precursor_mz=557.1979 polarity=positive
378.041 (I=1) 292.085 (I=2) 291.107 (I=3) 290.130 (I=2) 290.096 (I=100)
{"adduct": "[2M+Na]+", "formula": "C12H17N3O2S", "precursor_ion": "C24H34N6NaO4S2+", "rdbe": "6", "instrument": "Bruker timsTOF Pro 2", "collision_energy": "20 eV", "ccs": "223.8"}
